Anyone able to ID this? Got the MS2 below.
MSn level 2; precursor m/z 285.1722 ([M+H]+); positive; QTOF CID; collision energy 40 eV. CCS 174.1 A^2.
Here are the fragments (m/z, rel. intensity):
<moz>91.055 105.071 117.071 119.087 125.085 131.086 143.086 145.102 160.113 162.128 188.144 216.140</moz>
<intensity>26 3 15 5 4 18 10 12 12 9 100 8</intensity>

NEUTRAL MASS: 284.1637
PRECURSOR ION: C16H21N4O+
FRAGMENTS: 188.144 C13H18N+, 162.128 C11H16N+, 160.113 C11H14N+, 145.102 C11H13+, 143.086 C11H11+, 131.086 C10H11+, 117.071 C9H9+, 91.055 C7H7+
DIAGNOSTIC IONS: 91.055 = benzyl/tropylium
FORMULA: C16H20N4O
RDBE: 9
GROUPS: amide, benzene ring, pyrrolidine
SMILES: CC(C(=O)N1CCC(Cc2ccccc2)C1)n1cncn1
NAME: 1-(3-benzylpyrrolidin-1-yl)-2-(1H-1,2,4-triazol-1-yl)propan-1-one
